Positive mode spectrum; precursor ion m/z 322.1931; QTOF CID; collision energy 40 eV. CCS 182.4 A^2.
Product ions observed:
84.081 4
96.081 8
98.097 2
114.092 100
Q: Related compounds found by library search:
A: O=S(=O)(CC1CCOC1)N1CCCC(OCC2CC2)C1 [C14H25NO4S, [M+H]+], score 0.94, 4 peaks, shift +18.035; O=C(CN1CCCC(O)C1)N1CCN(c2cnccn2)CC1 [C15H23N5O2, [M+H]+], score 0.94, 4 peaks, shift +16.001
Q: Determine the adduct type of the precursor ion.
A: [M+H]+
Q: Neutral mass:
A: 321.1853
Q: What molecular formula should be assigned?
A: C17H24FN3O2
Q: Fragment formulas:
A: 114.092 C6H12NO+; 96.081 C6H10N+; 84.081 C5H10N+
Q: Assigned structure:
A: O=C(CN1CCCC(O)C1)N1CCN(c2ccccc2F)CC1
Q: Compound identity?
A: 1-[4-(2-fluorophenyl)piperazin-1-yl]-2-(3-hydroxypiperidin-1-yl)ethan-1-one
